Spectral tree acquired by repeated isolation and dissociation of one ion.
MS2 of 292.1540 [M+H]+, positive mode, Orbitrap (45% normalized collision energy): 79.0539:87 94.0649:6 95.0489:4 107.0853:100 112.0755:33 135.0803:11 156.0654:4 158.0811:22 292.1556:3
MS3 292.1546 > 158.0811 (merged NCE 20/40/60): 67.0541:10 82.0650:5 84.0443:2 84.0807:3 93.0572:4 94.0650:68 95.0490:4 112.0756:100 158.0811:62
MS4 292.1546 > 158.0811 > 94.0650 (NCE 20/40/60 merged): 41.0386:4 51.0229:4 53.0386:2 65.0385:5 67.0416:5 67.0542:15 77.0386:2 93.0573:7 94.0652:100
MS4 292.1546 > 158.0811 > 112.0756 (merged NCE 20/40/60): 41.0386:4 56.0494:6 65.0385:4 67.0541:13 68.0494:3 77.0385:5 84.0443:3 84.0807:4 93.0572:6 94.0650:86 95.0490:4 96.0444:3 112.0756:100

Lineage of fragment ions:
C16H22NO4+ -(C9H10O)-> C7H12NO3+ -(CH4O3)-> C6H8N+
C16H22NO4+ -(C9H10O)-> C7H12NO3+ -(CH2O2)-> C6H10NO+
1. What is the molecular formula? C16H21NO4
2. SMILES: O=C(O)C1CC2OCCC2N1C(=O)C1CC2C=CC1CC2
